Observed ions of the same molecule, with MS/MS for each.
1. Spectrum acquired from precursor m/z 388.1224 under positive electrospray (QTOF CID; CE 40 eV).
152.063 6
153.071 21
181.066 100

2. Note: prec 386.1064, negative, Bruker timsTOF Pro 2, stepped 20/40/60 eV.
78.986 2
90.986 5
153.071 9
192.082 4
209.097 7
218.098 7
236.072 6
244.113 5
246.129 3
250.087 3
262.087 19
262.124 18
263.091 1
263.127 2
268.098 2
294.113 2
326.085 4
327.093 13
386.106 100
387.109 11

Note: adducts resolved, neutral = 387.1151 from 388.1224 as [M+H]+; 387.1137 from 386.1064 as [M-H]-.
Top-ranked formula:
C20H21NO5S
Interpreted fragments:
from the [M+H]+ precursor, 181.066 C13H9O+; 153.071 C12H9+; 152.063 C12H8+
State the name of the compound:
methyl 4-{[1,1'-biphenyl]-4-amido}-1,1-dioxo-1lambda6-thiane-4-carboxylate
Output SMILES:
COC(=O)C1(NC(=O)c2ccc(-c3ccccc3)cc2)CCS(=O)(=O)CC1
